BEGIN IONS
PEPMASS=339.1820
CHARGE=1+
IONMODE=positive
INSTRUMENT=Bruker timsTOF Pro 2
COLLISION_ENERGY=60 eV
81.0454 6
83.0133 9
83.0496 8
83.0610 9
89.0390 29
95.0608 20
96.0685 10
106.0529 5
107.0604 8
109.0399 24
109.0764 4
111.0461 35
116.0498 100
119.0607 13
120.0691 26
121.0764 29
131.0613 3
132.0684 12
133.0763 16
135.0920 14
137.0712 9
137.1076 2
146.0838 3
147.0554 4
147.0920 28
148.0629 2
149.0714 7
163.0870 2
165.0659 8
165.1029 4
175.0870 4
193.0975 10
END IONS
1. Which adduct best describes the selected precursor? [M+H]+
2. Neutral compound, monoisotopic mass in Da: 338.1743
3. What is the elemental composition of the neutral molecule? C19H22N4O2
4. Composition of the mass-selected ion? C19H23N4O2+
5. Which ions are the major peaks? 147.0920 C9H11N2+, 121.0764 C7H9N2+, 116.0498 C8H6N+, 111.0461 C6H7O2+, 89.0390 C7H5+
6. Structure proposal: CN(Cc1ccc(C#N)cc1)C(=O)C1CCCOC1c1nccn1C
